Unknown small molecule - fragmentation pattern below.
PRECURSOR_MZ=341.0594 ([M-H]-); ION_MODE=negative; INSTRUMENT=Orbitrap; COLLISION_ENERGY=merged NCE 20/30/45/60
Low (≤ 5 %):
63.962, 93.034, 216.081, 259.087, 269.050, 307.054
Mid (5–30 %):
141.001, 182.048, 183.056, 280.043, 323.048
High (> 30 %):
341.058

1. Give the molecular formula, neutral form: C17H14N2O4S
2. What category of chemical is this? Benzene and substituted derivatives / Sulfanilides
3. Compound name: oxamflatin
4. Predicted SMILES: O=C(C=CC#Cc1cccc(NS(=O)(=O)c2ccccc2)c1)NO
